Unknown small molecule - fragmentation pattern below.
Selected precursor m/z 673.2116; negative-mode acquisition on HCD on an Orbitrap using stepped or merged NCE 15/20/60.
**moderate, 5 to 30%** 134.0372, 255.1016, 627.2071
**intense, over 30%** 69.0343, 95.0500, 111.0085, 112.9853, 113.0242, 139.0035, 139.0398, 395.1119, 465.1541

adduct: [M+HCOO]-
neutral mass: 628.2156
fragments: 465.1541 C26H25O8-; 395.1119 C22H19O7-; 69.0343 C4H5O-
formula: C32H36O13
groups: lactone; phenol; alcohol; glycoside; benzene ring
smiles: CC=C1C(OC2OC(CO)C(O)C(O)C2O)OC=C2C(=O)OCCc3ccc(O)c(c3)Oc3ccc(cc3)CCOC(=O)CC21
